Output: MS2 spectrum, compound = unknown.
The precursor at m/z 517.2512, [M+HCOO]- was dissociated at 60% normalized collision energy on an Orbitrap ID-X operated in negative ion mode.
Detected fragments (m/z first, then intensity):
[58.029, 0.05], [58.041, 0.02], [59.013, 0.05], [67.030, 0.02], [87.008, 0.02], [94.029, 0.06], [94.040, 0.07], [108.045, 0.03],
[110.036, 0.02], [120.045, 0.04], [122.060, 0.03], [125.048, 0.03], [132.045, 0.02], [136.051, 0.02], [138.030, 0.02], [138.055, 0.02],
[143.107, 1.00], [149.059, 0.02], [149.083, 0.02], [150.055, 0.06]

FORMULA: C21H36N4O8
CLASS: Fatty acid esters
GROUPS: carboxylic acid, ester, amide, alcohol, methoxy, guanidine
SMILES: CCCCCCCC(=O)OCC(O)C(OC)C1OC(C(=O)O)=CC(N=C(N)N)C1NC(C)=O
NAME: Laninamivir octanoate
